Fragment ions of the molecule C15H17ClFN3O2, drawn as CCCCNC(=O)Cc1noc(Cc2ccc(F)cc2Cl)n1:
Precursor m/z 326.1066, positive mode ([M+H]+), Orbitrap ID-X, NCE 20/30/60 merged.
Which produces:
**Intermediate (5-30%)** 56.013; 57.070; 69.044; 70.028; 97.040; 100.050; 129.102; 156.113; 157.097; 253.017; 270.044
**Dominant (30-100%)** 74.096; 143.006; 227.038; 252.034; 326.107
